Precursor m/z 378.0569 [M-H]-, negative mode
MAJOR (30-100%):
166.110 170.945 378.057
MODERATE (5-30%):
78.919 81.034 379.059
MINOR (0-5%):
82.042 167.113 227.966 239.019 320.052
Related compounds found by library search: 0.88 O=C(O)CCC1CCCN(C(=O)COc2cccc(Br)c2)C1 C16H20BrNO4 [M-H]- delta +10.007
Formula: C15H18BrN5O2
Notable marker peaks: 78.919 = bromide
Structure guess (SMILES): c1(Br)ccc(OCC(=O)N2CCN(Cc3nc[nH]n3)CC2)cc1
Instrument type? Bruker timsTOF Pro 2
Energy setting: stepped 20/40/60 eV
Collision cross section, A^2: 181.7
